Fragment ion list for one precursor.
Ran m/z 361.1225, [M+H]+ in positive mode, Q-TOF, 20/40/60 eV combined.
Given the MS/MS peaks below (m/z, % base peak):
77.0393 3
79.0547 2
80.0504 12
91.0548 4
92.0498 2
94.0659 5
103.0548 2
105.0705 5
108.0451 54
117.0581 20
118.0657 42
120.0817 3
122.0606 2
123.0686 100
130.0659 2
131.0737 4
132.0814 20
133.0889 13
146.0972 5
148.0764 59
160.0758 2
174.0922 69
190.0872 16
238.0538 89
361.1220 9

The [M+H]+ assignment implies a neutral mass of 361.1225 - 1.0073 = 360.1152 Da.
Taking C18H20N2O4S from the 107 candidates at 10 ppm (+2.3 ppm error, RDBE 10).
Major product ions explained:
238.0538 C11H12NO3S+, loss of C7H9NO
174.0922 C11H12NO+, loss of C7H9NO3S
148.0764 C9H10NO+, loss of C9H11NO3S
123.0686 C7H9NO+, loss of C11H12NO3S
118.0657 C8H8N+, loss of C10H13NO4S
117.0581 C8H7N+, loss of C10H14NO4S
108.0451 C6H6NO+, loss of C12H15NO3S
Structure: COc1ccccc1NS(=O)(=O)c1ccc2c(c1)CC(C)N2C(C)=O (C18H20N2O4S).
